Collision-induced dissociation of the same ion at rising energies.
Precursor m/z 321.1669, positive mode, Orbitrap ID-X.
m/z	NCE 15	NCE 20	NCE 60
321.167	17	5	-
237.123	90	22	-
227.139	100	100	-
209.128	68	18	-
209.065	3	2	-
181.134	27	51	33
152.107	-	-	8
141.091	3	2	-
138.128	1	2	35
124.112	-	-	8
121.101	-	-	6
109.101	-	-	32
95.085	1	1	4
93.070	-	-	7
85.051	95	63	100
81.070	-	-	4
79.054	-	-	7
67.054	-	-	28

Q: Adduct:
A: [M+H]+
Q: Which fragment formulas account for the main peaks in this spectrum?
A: 237.123 C12H17N2O3+, 209.128 C11H17N2O2+, 181.134 C10H17N2O+, 138.128 C9H16N+, 109.101 C8H13+, 85.051 C2H5N4+, 67.054 C5H7+
Q: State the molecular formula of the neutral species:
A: C14H20N6O3
Q: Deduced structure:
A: CCC1CCC2(CC1)NC(=O)N(CC(=O)Nc1ncn[nH]1)C2=O
